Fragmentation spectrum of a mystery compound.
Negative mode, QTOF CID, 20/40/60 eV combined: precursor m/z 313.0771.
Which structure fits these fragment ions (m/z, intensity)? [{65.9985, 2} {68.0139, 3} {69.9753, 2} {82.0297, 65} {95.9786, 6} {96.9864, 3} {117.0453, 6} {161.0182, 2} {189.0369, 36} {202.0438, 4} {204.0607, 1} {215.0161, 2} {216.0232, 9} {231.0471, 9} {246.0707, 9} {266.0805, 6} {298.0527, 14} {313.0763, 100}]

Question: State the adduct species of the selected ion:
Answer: [M-H]-
Question: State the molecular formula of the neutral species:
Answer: C15H14N4O2S
Question: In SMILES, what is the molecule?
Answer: CSc1cnn(-c2ccccc2)c1NC(=O)Cc1ccon1
